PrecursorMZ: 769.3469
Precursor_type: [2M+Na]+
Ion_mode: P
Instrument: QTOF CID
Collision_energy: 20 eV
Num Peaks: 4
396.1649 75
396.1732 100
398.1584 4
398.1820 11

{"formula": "C23H23N3O2"}
